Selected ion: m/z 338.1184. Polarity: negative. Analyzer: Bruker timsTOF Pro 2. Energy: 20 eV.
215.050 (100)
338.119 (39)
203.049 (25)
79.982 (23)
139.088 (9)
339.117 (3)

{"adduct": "[M-H]-", "neutral_mass": "339.1253", "formula": "C15H21N3O4S", "smiles": "C1CCN(S(=O)(=O)NC(C)c2c(C)noc2C)C1c1ccco1", "name": "N-[1-(3,5-dimethyl-1,2-oxazol-4-yl)ethyl]-2-(furan-2-yl)pyrrolidine-1-sulfonamide"}
